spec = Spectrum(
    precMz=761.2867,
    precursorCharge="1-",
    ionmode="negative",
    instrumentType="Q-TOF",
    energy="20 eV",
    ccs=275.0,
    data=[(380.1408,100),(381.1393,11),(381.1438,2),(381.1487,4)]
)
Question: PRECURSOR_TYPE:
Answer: [2M-H]-
Question: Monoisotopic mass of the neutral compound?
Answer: 381.1477
Question: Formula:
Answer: C24H19N3O2
Question: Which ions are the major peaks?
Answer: 380.1408 C24H18N3O2-
Question: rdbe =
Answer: 17
